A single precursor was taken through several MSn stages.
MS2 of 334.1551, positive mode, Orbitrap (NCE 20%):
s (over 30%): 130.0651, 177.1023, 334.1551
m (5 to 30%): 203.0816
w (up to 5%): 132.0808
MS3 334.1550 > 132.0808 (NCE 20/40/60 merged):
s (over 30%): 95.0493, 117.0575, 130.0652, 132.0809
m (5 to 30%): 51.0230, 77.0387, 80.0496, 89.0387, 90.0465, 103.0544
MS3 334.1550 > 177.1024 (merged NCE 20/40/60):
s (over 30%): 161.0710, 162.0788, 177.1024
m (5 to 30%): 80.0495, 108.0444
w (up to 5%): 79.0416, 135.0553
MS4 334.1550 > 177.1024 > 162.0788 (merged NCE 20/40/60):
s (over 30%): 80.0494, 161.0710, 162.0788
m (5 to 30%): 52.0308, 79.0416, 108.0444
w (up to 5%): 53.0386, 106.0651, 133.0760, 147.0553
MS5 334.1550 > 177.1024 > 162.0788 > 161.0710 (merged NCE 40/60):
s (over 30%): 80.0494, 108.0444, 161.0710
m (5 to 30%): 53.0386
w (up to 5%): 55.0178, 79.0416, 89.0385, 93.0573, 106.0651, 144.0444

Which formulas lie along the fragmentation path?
C20H20N3O2+ -(C11H10N2O2)-> C9H10N+
C20H20N3O2+ -(C10H7NO)-> C10H13N2O+ -(CH3)-> C9H10N2O+ -(H)-> C9H9N2O+
1. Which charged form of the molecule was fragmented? [M+H]+
2. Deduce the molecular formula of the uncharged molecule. C20H19N3O2
3. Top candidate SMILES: CC(C)c1nc2cc(NC(=O)Cc3c[nH]c4ccccc34)ccc2o1
